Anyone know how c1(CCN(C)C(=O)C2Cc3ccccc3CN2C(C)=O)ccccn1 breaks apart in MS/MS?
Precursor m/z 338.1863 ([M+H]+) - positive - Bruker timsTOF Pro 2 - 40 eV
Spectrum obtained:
94.0652 3 C6H8N+
130.0655 5 C9H8N+
132.0813 100 C9H10N+
174.0920 14 C11H12NO+
CCS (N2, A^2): 177.1
